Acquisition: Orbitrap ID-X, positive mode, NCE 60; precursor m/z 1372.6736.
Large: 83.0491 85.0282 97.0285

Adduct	[M+NH4]+
Formula	C63H102O31
Name	Mi-saponin B
Smiles	CC1OC(OC2C(O)COC(OC3C(C)OC(OC4C(OC(=O)C56CCC(C)(C)CC5C5=CCC7C8(C)CC(O)C(OC9OC(CO)C(O)C(O)C9O)C(C)(CO)C8C(O)CC7(C)C5(C)CC6)OCC(O)C4O)C(O)C3OC3OCC(O)(CO)C3O)C2O)C(O)C(O)C1O
Reported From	Madhuca longifolia
